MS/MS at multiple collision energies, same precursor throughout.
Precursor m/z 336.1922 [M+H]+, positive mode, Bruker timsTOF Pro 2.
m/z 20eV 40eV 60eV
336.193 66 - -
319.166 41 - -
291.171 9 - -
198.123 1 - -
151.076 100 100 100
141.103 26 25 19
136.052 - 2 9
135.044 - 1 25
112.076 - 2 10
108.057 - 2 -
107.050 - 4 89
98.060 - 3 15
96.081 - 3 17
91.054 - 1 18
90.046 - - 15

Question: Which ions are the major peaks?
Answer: 319.166 C17H23N2O4+, 151.076 C9H11O2+, 141.103 C7H13N2O+, 135.044 C8H7O2+, 112.076 C6H10NO+, 107.050 C7H7O+, 98.060 C5H8NO+, 96.081 C6H10N+
Question: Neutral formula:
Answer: C17H25N3O4
Question: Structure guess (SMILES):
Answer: COc1ccc(CNC(=O)CN2CCC(C(N)=O)CC2)cc1OC
